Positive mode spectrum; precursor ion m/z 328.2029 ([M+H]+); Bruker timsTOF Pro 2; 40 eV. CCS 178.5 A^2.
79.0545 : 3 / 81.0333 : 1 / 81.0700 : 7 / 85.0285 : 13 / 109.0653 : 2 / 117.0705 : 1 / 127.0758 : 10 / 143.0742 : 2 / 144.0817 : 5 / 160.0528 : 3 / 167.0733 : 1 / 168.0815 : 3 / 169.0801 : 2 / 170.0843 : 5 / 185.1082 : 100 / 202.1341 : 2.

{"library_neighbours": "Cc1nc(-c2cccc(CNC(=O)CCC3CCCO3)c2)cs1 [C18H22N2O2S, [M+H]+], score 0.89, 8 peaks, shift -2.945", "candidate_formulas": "C19H25N3O2 (+2.9 ppm), C14H25F4N3O (+6.9 ppm), C14H23F2N7 (-8.2 ppm); 27 CHNOPSFCl formulas within 10 ppm", "formula": "C19H25N3O2", "fragments": "185.1082 C12H13N2+, 170.0843 C11H10N2+, 168.0815 C12H10N+, 144.0817 C10H10N+, 127.0758 C7H11O2+, 85.0285 C4H5O2+, 81.0700 C6H9+", "groups": "amide; benzene ring; pyrazole", "smiles": "Cc1cc(C)n(-c2ccccc2CNC(=O)CCC2CCCO2)n1"}
